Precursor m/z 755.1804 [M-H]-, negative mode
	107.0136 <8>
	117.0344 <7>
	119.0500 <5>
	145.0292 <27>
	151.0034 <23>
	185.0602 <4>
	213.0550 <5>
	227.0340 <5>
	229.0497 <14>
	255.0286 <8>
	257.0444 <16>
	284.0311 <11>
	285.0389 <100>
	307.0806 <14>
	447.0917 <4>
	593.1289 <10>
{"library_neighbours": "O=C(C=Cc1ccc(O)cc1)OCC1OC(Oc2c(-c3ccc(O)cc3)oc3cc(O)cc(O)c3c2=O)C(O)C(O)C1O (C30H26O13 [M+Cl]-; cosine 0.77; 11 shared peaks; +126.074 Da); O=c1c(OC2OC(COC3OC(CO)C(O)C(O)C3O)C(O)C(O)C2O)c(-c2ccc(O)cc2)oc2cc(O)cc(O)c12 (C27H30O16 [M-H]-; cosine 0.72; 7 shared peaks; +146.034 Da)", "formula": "C36H36O18", "fragments": "593.1289 C30H25O13-; 307.0806 C15H15O7-; 285.0389 C15H9O6-; 284.0311 C15H8O6-; 257.0444 C14H9O5-; 229.0497 C13H9O4-; 151.0034 C7H3O4-; 145.0292 C9H5O2-", "diagnostic_ions": "151.0034 = flavonoid A-ring RDA ion (1,3A-)", "groups": "ester, phenol, alcohol, glycoside, benzene ring", "smiles": "OC1C(Oc2cc(O)c3c(=O)c(OC4OC(CO)C(O)C(O)C4OC(=O)C=Cc4ccc(O)cc4)c(-c4ccc(O)cc4)oc3c2)OC(CO)C(O)C1O", "reported_from": "Ononis vaginalis, Allium victorialis", "instrument": "Orbitrap ID-X, MSn scans merged into one pseudo-MS2", "collision_energy": "NCE 15/20/40/60 merged"}
